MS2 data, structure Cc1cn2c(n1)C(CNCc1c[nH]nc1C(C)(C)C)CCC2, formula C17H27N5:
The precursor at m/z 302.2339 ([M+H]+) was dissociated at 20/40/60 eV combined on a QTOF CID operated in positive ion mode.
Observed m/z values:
95.061;12 C5H7N2+, 121.077;5 C7H9N2+, 122.084;36 C7H10N2+, 135.092;11 C8H11N2+, 136.100;9 C8H12N2+, 137.108;57 C8H13N2+, 149.108;18 C9H13N2+, 166.135;100 C9H16N3+, 302.235;19 C17H28N5+
CCS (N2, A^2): 176.5
